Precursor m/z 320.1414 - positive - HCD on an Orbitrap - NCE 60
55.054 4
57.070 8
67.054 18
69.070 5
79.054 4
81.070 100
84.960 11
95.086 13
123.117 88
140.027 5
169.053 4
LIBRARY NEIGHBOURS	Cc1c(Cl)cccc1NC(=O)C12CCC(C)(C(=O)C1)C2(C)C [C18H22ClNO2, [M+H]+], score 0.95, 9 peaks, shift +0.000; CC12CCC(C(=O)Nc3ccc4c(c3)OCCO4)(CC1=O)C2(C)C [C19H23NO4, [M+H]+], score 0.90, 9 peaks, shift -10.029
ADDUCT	[M+H]+
CANDIDATE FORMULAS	C10H24Cl2FN5O (-0.2 ppm), C18H22ClNO2 (+0.7 ppm), C13H19F2N3O4 (-0.7 ppm), C16H18FN3O3 (+2.8 ppm), C10H20F3N3O5 (-4.3 ppm); 21 CHNOPSFCl formulas within 5 ppm
FORMULA	C18H22ClNO2
FRAGMENTS	123.117 C9H15+; 81.070 C6H9+; 67.054 C5H7+
DIAGNOSTIC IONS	57.070 = butyl cation
SMILES	Cc1ccc(NC(=O)C23CCC(C)(C(=O)C2)C3(C)C)cc1Cl
